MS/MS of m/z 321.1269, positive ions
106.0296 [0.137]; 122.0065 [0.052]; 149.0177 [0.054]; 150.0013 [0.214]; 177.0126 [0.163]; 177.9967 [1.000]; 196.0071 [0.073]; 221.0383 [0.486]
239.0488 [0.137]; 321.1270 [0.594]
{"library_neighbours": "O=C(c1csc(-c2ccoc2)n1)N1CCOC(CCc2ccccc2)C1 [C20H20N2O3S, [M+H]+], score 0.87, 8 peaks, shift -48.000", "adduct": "[M+H]+", "candidate_formulas": "C16H20N2O3S (+0.5 ppm), C24H16O (-1.5 ppm), C13H21ClF4O2 (+9.4 ppm); 55 CHNOPSFCl formulas within 10 ppm", "formula": "C16H20N2O3S", "fragments": "221.0383 C10H9N2O2S+; 177.9967 C8H4NO2S+; 177.0126 C8H5N2OS+; 150.0013 C7H4NOS+; 106.0296 C6H4NO+", "rdbe": "8", "smiles": "CC(C)CC1COCCN1C(=O)c1csc(-c2ccoc2)n1", "instrument": "Bruker timsTOF Pro 2", "collision_energy": "stepped 20/40/60 eV", "ccs": "174.5"}
